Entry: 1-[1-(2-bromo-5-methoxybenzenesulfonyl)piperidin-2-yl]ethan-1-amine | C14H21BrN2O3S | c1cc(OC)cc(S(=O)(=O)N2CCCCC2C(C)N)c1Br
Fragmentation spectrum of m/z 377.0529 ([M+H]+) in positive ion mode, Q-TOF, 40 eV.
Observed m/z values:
+++ [> 30 %]: 184.960
++ [5–30 %]: 78.047, 95.086, 96.082, 110.097, 112.112, 154.950, 169.937, 248.922
+ [≤ 5 %]: 124.053, 212.966
Ion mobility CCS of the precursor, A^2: 174.1
